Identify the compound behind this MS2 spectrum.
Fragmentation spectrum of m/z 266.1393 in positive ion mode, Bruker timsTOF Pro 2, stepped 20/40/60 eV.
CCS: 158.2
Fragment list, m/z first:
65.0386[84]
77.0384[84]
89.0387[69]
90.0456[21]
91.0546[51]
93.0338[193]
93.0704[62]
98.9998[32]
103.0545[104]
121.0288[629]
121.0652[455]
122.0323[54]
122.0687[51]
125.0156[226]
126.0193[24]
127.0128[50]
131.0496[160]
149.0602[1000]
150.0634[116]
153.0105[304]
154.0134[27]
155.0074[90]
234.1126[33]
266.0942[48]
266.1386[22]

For [M+H]+ the neutral molecule weighs 266.1393 - 1.0073 = 265.1320.
The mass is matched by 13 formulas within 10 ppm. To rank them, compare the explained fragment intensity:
C14H19NO4 +2.3 ppm, 72%
C7H16FN7O3 +8.1 ppm, 51%
C8H20N5O3P +6.2 ppm, 37%
C12H16FN5O -7.0 ppm, 32%
C14H20ClN3 -9.6 ppm, 16%
Fragments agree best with C14H19NO4, which has 6 rings plus double bonds and a +2.3 ppm error.
Explaining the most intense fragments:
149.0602 C9H9O2+, loss of C5H11NO2
131.0496 C9H7O+, loss of C5H13NO3
121.0652 C8H9O+, loss of C6H11NO3
121.0288 C7H5O2+, loss of C7H15NO2
103.0545 C8H7+, loss of C6H13NO4
93.0338 C6H5O+, loss of C8H15NO3
77.0384 C6H5+, loss of C8H15NO4; phenyl
Proposed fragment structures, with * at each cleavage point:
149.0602 *C(=O)c1ccccc1OCC
121.0652 *c1ccccc1OCC
121.0288 *Oc1ccccc1C(*)=O
93.0338 *Oc1ccccc1*
What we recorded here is methyl 3-[(2-ethoxyphenyl)formamido]butanoate, with formula C14H19NO4 and SMILES CCOc1ccccc1C(=O)NC(C)CC(=O)OC.
Note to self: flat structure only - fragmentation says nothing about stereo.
